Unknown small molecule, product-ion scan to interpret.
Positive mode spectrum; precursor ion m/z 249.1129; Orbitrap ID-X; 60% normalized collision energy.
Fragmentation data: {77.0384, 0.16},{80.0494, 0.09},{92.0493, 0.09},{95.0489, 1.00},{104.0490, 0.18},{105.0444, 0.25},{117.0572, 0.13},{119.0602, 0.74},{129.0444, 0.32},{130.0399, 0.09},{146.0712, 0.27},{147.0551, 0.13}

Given [M+H]+, one obtains M = 249.1129 - 1.0073 = 248.1056 Da.
Only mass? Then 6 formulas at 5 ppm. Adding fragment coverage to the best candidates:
C7H16N6O2S +0.3 ppm, 39%
C15H12N4 -2.3 ppm, 67%
C14H16O4 +3.1 ppm, 34%
C12H18F2OS +4.0 ppm, 34%
Going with C15H12N4 here - most fragments fit it, -2.3 ppm off, RDBE 12.
Breaking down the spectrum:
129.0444 C8H5N2+, loss of C7H8N2
105.0444 C6H5N2+, loss of C9H8N2
77.0384 C6H5+, loss of C9H8N4; phenyl
Parts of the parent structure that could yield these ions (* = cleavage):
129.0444 *c1nc2ccccc2nc1*
105.0444 *N=Nc1ccccc1
77.0384 *c1ccccc1
Compound: Cc1nc2ccccc2nc1N=Nc1ccccc1; Formula: C15H12N4
